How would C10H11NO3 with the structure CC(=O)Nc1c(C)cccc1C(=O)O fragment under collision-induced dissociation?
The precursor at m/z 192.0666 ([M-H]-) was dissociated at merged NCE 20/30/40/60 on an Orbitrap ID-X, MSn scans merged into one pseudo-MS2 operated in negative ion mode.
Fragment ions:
41.0030 [0.066][C2HO-]  106.0661 [0.935][C7H8N-]  115.0426 [0.020][C8H5N-]  129.0583 [0.165][C9H7N-]  130.0661 [1.000][C9H8N-]  148.0765 [0.315][C9H10NO-]  150.0558 [0.304][C8H8NO2-]  192.0664 [0.057][C10H10NO3-]
